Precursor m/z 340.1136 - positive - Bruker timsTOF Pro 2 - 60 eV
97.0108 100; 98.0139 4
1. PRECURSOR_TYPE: [M+H]+
2. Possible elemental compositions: C15H18FN3O3S (+3.0 ppm), C12H23Cl2N5S (+3.5 ppm), C18H14F5N (+5.0 ppm), C12H22NO8P (-5.8 ppm), C9H21Cl2F2N5O2 (+6.7 ppm); 74 CHNOPSFCl formulas within 10 ppm
3. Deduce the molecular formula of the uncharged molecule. C15H18FN3O3S
4. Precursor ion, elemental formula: C15H19FN3O3S+
5. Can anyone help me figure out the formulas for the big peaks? 97.0108 C5H5S+
6. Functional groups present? amide; methoxy; tertiary amine; pyrrolidine; thiophene
7. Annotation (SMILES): COc1cc(C(=O)NCC2CC(F)CN2Cc2cccs2)on1
